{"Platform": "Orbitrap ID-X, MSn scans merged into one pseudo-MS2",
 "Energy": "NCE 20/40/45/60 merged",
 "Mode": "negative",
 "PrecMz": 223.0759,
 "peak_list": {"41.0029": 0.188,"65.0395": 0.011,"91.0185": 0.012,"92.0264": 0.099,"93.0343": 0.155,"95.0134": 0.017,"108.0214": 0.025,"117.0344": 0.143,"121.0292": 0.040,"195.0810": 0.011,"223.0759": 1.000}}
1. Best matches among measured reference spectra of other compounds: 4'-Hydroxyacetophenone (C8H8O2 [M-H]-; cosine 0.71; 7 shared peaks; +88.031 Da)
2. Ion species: [M-H]-
3. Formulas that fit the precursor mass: C5H10F2N6O2 (-0.7 ppm), C10H13ClN4 (+1.3 ppm), C15H12O2 (-2.5 ppm), C8H9FN6O (+4.4 ppm); 8 CHNOPSFCl formulas within 5 ppm
4. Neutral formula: C15H12O2
5. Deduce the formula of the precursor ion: C15H11O2-
6. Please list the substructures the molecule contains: ketone, phenol, benzene ring
7. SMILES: c1ccccc1C=CC(=O)c1ccc(O)cc1
8. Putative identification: 4'-Hydroxychalcone
